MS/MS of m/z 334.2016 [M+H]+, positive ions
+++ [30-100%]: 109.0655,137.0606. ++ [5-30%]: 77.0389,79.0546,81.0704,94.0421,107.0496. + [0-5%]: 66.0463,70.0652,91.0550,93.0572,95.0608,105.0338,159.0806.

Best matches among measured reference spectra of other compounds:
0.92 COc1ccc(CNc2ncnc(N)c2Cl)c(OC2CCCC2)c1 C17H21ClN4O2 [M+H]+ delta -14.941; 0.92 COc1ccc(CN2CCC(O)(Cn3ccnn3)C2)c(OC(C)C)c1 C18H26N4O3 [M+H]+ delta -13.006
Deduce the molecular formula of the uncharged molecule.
C19H27NO4
Precursor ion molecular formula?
C19H28NO4+
Functional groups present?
amide; alcohol; methoxy; benzene ring
Output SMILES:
COc1ccc(CNC(=O)C2CC(C)(O)C2)c(OC2CCCC2)c1
Instrument:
Bruker timsTOF Pro 2
CE:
60 eV
CCS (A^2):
186.5
